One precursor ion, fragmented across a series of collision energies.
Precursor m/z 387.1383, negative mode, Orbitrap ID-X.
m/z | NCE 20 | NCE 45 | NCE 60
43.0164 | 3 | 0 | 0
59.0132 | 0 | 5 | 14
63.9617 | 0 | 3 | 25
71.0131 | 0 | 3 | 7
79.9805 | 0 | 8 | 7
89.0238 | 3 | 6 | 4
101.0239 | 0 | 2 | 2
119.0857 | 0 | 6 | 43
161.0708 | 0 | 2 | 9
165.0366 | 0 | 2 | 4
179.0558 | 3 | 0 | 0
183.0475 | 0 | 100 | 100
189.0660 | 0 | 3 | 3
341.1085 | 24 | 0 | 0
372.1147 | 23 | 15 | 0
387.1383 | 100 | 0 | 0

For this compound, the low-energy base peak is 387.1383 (C20H23N2O4S-) and the high-energy base peak is 183.0475 (C9H11O2S-).
Precursor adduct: [M-H]-. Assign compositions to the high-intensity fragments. 372.1147 C19H20N2O4S-, 341.1085 C19H19NO3S-, 183.0475 C9H11O2S-, 119.0857 C9H11-, 63.9617 O2S-. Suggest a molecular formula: C20H24N2O4S. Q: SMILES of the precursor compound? COc1ccc(NS(=O)(=O)c2c(C)cc(C)cc2C)cc1N1CCCC1=O.
